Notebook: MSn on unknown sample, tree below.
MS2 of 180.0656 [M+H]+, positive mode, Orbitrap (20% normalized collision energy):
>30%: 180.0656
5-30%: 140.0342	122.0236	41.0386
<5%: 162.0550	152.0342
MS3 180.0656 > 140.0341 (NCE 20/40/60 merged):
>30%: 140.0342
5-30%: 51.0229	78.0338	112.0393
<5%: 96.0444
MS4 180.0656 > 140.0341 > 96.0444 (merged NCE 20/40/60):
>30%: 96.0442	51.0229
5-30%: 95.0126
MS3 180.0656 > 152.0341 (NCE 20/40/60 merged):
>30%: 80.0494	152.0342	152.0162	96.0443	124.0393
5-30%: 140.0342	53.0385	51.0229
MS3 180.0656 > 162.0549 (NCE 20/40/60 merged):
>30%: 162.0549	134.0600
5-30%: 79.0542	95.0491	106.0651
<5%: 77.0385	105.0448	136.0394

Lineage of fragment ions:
C9H10NO3+ -(C3H4)-> C6H6NO3+ -(CO2)-> C5H6NO+
C9H10NO3+ -(C2H4)-> C7H6NO3+
C9H10NO3+ -(H2O)-> C9H8NO2+
Formula: C9H9NO3
Smiles: O=C(O)c1ccc(=O)n(C2CC2)c1
